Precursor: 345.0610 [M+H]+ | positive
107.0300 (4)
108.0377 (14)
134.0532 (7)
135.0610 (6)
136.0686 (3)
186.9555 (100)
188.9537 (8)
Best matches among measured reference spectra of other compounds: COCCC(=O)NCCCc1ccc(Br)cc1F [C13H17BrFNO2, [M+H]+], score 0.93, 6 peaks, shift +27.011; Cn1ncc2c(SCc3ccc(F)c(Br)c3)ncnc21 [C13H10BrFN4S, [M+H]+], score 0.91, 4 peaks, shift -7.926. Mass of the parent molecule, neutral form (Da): 344.0536. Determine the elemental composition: C14H18BrFN2O2. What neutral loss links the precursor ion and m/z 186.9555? C7H14N2O2. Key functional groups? amide; benzene ring; aryl fluoride; aryl bromide. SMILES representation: CC(CC(N)=O)C(=O)NCCCc1ccc(Br)cc1F. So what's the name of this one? N-[3-(4-bromo-2-fluorophenyl)propyl]-2-methylbutanediamide. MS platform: Bruker timsTOF Pro 2. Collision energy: 60 eV. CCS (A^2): 167.4.
